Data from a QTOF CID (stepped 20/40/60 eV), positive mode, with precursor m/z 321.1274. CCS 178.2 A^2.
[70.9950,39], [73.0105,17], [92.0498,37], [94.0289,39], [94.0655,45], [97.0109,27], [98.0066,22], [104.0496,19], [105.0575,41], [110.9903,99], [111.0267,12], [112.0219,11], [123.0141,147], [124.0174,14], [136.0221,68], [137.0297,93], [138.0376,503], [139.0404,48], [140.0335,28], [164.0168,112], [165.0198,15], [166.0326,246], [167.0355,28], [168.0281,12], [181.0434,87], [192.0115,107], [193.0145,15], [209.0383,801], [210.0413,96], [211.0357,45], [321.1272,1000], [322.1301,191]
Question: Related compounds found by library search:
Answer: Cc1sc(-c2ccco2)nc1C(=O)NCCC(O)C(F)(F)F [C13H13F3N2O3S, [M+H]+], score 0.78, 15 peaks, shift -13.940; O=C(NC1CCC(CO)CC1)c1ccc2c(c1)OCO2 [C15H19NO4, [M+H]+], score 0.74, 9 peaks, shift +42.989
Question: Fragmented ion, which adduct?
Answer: [M+H]+
Question: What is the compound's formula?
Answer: C16H20N2O3S
Question: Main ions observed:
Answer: 209.0383 C9H9N2O2S+; 192.0115 C9H6NO2S+; 166.0326 C8H8NOS+; 164.0168 C8H6NOS+; 138.0376 C7H8NS+; 137.0297 C7H7NS+; 123.0141 C6H5NS+; 110.9903 C5H3OS+
Question: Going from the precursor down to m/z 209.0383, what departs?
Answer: C7H12O
Question: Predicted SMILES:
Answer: CCC1(NC(=O)c2nc(-c3ccco3)sc2C)CCOCC1
